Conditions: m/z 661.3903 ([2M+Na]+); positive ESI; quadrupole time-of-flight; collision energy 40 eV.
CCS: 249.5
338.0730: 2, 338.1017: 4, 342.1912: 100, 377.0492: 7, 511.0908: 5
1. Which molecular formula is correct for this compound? C16H25N5O2
